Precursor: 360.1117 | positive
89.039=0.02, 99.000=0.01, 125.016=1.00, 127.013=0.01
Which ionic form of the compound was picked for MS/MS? [M+H]+
Which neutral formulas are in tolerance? C18H18ClN3O3 (+2.1 ppm), C12H19F2NO9 (+4.6 ppm), C14H16F3N5OS (+4.6 ppm), C11H17N7O5S (+9.0 ppm); 92 CHNOPSFCl formulas within 10 ppm
Elemental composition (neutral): C18H18ClN3O3
Precursor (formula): C18H19ClN3O3+
What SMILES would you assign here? O=C(O)c1cnc(C(=O)N(Cc2ccccc2Cl)C2CCCC2)cn1
Best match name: 5-{[(2-chlorophenyl)methyl](cyclopentyl)carbamoyl}pyrazine-2-carboxylic acid
Which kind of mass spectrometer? Bruker timsTOF Pro 2
CE: 40 eV
CCS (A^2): 177.1
